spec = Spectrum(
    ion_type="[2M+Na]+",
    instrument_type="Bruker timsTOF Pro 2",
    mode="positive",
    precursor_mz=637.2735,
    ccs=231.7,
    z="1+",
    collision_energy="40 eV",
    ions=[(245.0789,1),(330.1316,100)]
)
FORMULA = C16H21NO5
FRAGMENTS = 330.1316 C16H21NNaO5+
SMILES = O1CCCOc2ccc(CCC(=O)N(C)CCC(=O)O)cc21
